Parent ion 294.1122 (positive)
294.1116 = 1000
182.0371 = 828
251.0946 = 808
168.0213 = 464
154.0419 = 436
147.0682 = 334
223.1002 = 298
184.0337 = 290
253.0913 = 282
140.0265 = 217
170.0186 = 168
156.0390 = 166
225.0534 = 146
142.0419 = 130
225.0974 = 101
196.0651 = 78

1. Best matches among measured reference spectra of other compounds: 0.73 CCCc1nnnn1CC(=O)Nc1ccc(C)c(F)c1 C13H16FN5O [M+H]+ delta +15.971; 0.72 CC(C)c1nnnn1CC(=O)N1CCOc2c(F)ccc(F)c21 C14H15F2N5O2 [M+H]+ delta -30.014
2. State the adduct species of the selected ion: [M+H]+
3. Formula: C13H16ClN5O
4. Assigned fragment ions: 182.0371 C9H9ClNO+; 168.0213 C8H7ClNO+; 154.0419 C8H9ClN+; 142.0419 C7H9ClN+; 140.0265 C7H7ClN+
5. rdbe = 8
6. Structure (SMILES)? C(C(=O)Nc1ccc(C)cc1Cl)n1nnnc1C(C)C
7. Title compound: N-(2-chloro-4-methylphenyl)-2-[5-(propan-2-yl)-1H-1,2,3,4-tetrazol-1-yl]acetamide
8. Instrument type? Bruker timsTOF Pro 2
9. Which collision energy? 20 eV
10. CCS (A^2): 168.8
